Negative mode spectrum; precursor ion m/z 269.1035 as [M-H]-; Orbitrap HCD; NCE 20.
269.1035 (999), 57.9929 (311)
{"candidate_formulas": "C9H14F4N4O (+1.5 ppm), C14H14N4O2 (-3.3 ppm), C7H19FN6S2 (+4.1 ppm); 11 CHNOPSFCl formulas within 5 ppm", "formula": "C14H14N4O2", "precursor_ion": "C14H13N4O2-", "fragments": "57.9929 CNO2-", "groups": "amide; benzene ring; pyrimidine", "smiles": "O=C(NO)c1cnc(NC2(c3ccccc3)CC2)nc1"}
